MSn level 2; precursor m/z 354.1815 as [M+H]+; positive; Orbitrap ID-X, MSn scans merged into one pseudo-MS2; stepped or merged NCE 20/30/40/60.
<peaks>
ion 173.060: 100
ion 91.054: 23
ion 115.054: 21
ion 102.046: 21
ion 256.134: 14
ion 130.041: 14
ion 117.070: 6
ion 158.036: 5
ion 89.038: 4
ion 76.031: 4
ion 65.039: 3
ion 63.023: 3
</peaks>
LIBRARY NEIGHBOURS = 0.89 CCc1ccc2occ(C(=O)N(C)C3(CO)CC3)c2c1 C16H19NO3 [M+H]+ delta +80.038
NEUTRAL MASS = 353.1739
FORMULA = C20H23N3O3
FRAGMENTS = 256.134 C16H18NO2+, 173.060 C11H9O2+, 158.036 C10H6O2+, 130.041 C9H6O+, 117.070 C9H9+, 115.054 C9H7+, 102.046 C8H6+, 91.054 C7H7+
SMILES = C1CCN(C(=O)c2coc3ccc(CC)cc23)C(c2noc(CC)n2)C1
